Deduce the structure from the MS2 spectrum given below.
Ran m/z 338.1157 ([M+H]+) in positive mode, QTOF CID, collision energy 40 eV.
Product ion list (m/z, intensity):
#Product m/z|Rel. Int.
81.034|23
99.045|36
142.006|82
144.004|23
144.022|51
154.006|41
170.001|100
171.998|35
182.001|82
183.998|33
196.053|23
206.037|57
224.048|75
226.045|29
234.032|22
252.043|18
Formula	C17H20ClNO4
Smiles	O=C(O)C1CC(C(=O)Nc2cc(Cl)ccc2OC2CCCC2)C1
